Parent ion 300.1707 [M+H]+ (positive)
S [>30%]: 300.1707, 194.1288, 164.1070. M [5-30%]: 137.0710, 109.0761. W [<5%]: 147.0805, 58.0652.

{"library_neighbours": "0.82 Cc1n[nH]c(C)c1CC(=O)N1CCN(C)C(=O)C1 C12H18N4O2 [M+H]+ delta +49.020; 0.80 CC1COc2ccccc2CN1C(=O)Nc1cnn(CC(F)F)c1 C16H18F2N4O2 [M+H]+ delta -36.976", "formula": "C17H21N3O2", "groups": "amide, benzene ring, pyrazole", "smiles": "Cc1n[nH]c(C)c1CC(=O)N1Cc2ccccc2OC(C)C1", "instrument": "Orbitrap ID-X", "collision_energy": "NCE 20%"}
